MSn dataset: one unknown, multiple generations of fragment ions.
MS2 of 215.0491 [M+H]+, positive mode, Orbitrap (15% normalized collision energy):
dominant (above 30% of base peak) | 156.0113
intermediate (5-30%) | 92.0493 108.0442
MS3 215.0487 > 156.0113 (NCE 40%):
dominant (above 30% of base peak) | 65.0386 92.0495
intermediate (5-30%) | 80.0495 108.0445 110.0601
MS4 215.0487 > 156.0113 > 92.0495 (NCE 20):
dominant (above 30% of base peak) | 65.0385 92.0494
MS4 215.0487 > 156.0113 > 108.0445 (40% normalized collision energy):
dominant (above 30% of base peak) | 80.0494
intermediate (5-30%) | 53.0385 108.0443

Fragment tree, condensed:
C8H11N2O3S+ -(C2H5NO)-> C6H6NO2S+ -(O2S)-> C6H6N+
C8H11N2O3S+ -(C2H5NO)-> C6H6NO2S+ -(OS)-> C6H6NO+
FORMULA: C8H10N2O3S
CLASS: Benzenesulfonamides
SMILES: CC(=O)NS(=O)(=O)c1ccc(N)cc1
NAME: sulfacetamide
